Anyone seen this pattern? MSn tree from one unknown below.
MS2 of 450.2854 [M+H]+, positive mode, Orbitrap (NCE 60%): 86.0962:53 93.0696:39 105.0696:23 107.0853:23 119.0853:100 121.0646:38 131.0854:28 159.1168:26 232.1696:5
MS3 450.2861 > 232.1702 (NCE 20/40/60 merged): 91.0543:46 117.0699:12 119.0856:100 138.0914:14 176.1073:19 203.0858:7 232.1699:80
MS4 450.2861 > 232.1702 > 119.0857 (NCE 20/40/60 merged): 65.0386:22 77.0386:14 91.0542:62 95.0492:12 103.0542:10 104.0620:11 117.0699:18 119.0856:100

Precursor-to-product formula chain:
C25H40NO6+ -(C10H18O5)-> C15H22NO+ -(C6H11NO)-> C9H11+
1. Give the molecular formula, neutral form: C25H39NO6
2. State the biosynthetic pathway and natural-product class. Alkaloids > Pseudoalkaloids
3. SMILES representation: COC(=O)C=CC(O)C(O)CCC(C)=CC1C=C(C)C(C)C2C(CC(C)C)NC(=O)C12O
4. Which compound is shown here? Amiaspochalasin I
5. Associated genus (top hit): Aspergillus
